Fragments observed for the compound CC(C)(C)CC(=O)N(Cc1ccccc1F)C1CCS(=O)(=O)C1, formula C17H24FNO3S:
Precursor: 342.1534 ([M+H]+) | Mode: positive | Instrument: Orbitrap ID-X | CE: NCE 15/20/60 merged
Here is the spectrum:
strong (>30%): 244.080 [C11H15FNO2S+] 57.070 [C4H9+] 99.080 [C6H11O+] 109.045 [C7H6F+]
medium (5-30%): 71.085 [C5H11+] 342.153 [C17H25FNO3S+]
weak (<5%): 41.038 [C3H5+] 43.054 [C3H7+] 43.018 [C2H3O+]
